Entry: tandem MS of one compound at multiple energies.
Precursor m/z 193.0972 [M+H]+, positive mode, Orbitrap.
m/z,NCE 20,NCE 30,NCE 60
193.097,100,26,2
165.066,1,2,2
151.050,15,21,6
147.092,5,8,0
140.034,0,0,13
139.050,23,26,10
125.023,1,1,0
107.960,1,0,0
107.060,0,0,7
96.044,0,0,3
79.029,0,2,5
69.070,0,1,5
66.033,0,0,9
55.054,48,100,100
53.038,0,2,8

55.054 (C4H7+) becomes the base peak at high energy, while 193.097 (C10H13N2O2+) holds that role at low energy.
fragments: 151.050 C7H7N2O2+; 139.050 C6H7N2O2+; 55.054 C4H7+
formula: C10H12N2O2
smiles: O=C(O)c1ccnc(NC2CCC2)c1
